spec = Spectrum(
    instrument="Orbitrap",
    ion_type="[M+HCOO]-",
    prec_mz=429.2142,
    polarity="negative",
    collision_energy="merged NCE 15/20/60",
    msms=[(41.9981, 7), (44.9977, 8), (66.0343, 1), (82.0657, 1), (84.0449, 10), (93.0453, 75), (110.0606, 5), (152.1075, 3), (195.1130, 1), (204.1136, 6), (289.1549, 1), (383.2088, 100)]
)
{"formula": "C21H28N4O3", "fragments": "383.2088 C21H27N4O3-; 204.1136 C11H14N3O-; 110.0606 C6H8NO-; 93.0453 C5H5N2-; 84.0449 C4H6NO-; 41.9981 CNO-", "neutral_losses": "CH2O2 (formic acid from the adduct) to 383.2088", "smiles": "O=C(Nc1ccccn1)C1CCN(C(=O)C2CCN(C(=O)C3CC3)CC2)CC1"}
